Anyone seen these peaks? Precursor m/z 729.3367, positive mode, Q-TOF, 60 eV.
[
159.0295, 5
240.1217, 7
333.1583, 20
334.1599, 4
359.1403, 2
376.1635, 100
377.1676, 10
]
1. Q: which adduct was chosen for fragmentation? [2M+Na]+
2. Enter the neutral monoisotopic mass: 353.1739
3. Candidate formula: C20H23N3O3
4. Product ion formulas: 376.1635 C20H23N3NaO3+; 333.1583 C19H22N2NaO2+
5. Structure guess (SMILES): NCC1CCCN1C(=O)c1cccc(COc2ccccc2C(N)=O)c1
